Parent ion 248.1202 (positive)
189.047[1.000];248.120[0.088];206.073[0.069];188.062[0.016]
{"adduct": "[M+H]+", "neutral_mass": "247.1121", "formula": "C13H14FN3O", "neutral_losses": "C3H6 (propene) to 206.073", "smiles": "CC(C)NC(=O)c1ccn(-c2ccccc2F)n1", "instrument": "Bruker timsTOF Pro 2", "collision_energy": "20 eV", "ccs": "155.7"}
